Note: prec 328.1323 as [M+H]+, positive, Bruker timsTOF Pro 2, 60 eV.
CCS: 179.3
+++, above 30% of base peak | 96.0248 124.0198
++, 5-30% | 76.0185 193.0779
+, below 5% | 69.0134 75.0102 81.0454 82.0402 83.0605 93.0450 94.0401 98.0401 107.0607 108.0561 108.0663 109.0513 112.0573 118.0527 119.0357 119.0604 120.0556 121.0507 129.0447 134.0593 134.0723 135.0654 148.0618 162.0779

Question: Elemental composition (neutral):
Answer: C15H14FN7O
Question: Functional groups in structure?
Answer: amide, pyridine, piperazine, aryl fluoride
Question: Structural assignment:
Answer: c1ncc(N2CCN(C(=O)c3ccncc3F)CC2)n2ncnc12
